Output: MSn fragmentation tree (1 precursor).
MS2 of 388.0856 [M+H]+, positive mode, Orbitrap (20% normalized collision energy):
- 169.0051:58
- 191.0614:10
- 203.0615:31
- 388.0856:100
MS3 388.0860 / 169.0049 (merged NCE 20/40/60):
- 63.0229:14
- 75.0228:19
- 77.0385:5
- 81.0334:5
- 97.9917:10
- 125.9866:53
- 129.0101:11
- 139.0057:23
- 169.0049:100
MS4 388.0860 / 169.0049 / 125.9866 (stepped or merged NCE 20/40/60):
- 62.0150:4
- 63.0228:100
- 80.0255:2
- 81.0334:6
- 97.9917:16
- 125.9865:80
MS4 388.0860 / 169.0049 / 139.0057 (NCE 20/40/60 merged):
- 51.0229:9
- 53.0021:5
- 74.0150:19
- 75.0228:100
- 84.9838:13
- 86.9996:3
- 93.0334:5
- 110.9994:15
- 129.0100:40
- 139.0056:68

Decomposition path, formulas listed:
C19H16ClFN3O3+, minus C11H10FN3O gives C8H6ClO2+, minus C2H3O gives C6H3ClO+
{"formula": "C19H15ClFN3O3", "smiles": "COc1ccc(Cl)cc1C(=O)N1CCc2nc3ccc(F)cn3c(=O)c2C1"}
